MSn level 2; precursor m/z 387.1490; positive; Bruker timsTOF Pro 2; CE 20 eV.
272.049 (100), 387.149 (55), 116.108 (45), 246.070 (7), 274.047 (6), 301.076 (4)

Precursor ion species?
[M+H]+
What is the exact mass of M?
386.1413
Which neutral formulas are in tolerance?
C19H22N4O3S (+1.2 ppm), C17H24F2N4S2 (+1.8 ppm), C16H26ClF3N2OS (+2.8 ppm), C16H26N4O3S2 (-7.5 ppm); 120 CHNOPSFCl formulas within 10 ppm
State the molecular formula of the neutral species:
C19H22N4O3S
Best-matching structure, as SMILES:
CCC1(CNC(=O)Nc2nc(-c3ccc4c(c3)CCC(=O)N4)cs2)COC1
Which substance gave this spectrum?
3-[(3-ethyloxetan-3-yl)methyl]-1-[4-(2-oxo-1,2,3,4-tetrahydroquinolin-6-yl)-1,3-thiazol-2-yl]urea
